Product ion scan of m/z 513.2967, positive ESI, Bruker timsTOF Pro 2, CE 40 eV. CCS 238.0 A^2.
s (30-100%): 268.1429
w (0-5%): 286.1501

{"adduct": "[2M+Na]+", "formula": "C14H19N3O", "fragments": "268.1429 C14H19N3NaO+"}
